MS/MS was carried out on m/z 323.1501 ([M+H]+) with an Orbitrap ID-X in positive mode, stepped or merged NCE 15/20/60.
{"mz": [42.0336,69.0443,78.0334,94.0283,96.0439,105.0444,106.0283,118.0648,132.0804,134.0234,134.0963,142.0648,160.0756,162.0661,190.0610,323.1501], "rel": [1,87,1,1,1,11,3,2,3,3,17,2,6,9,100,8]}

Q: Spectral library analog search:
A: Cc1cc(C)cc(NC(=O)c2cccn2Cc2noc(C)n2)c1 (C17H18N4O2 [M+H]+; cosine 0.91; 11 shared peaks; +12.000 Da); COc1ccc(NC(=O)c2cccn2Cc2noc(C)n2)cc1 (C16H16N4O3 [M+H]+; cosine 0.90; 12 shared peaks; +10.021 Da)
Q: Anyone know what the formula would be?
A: C18H18N4O2
Q: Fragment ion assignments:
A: 190.0610 C9H8N3O2+; 162.0661 C8H8N3O+; 134.0963 C9H12N+; 105.0444 C6H5N2+; 69.0443 C3H5N2+
Q: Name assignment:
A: 2-METHYL-1-{1-[(5-METHYL-1,2,4-OXADIAZOL-3-YL)METHYL]-1H-PYRROLE-2-CARBONYL}-2,3-DIHYDRO-1H-INDOLE
Q: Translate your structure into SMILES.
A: Cc1nc(Cn2cccc2C(=O)N2c3ccccc3CC2C)no1
